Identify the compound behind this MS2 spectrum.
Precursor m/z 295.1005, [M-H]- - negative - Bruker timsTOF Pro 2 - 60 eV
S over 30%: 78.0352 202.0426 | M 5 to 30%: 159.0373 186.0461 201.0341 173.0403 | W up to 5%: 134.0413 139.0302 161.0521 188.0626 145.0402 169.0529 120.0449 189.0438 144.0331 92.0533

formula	C16H13FN4O
smiles	Cn1cnc(-c2ccc(F)cc2)c1NC(=O)c1cccnc1
